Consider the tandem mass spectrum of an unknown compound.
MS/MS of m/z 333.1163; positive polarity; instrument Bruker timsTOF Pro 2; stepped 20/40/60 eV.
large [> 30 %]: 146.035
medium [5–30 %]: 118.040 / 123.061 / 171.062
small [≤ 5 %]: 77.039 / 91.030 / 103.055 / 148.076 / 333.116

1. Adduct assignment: [M+H]+
2. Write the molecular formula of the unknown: C16H14F2N4O2
3. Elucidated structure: Cc1ccc(OC(F)F)c(CNC(=O)c2cnn3cccnc23)c1
4. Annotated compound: N-{[2-(difluoromethoxy)-5-methylphenyl]methyl}pyrazolo[1,5-a]pyrimidine-3-carboxamide
